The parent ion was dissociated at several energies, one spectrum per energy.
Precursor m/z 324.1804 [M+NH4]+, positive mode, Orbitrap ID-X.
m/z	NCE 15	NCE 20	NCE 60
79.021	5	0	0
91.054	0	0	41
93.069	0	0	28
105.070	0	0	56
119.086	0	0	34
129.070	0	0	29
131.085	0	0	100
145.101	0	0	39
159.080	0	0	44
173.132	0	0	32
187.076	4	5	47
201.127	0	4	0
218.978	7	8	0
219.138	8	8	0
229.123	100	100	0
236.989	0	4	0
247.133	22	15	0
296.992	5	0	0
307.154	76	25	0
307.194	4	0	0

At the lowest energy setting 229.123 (C15H17O2+) is the base peak; at the highest, 131.085 (C10H11+) is.
FRAGMENTS: 307.154 C17H23O5+; 247.133 C15H19O3+; 229.123 C15H17O2+; 187.076 C12H11O2+; 173.132 C13H17+; 159.080 C11H11O+; 145.101 C11H13+; 131.085 C10H11+
FORMULA: C17H22O5
SMILES: O=C(C)OC1CCC(=C)C2CC3=C(C)C(=O)OC3(O)CC12C
NAME: (9a-hydroxy-3,8a-dimethyl-5-methylidene-2-oxo-4,4a,6,7,8,9-hexahydrobenzo[f][1]benzofuran-8-yl) acetate
